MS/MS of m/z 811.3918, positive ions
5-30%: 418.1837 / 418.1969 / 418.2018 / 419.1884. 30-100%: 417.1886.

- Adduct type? [2M+Na]+
- Candidate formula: C22H26N4O3
- Count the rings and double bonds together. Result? 12
- MS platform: Bruker timsTOF Pro 2
- Energy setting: 60 eV
- Collision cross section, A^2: 288.6
